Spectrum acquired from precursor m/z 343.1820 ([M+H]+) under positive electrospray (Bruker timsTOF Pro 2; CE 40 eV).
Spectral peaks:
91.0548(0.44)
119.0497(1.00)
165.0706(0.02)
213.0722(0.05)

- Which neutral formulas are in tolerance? C12H25ClF2N6O (+0.2 ppm), C11H25F2N6O2P (+0.7 ppm), C20H23FN2O2 (+1.1 ppm), C23H22N2O (+4.4 ppm); 43 CHNOPSFCl formulas within 10 ppm
- Which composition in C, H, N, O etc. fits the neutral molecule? C20H23FN2O2
- Please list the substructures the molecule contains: amide, alcohol, tertiary amine, benzene ring, pyrrolidine, aryl fluoride
- Output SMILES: CN(C)Cc1cccc(C(=O)N2CC(O)CC2c2ccc(F)cc2)c1
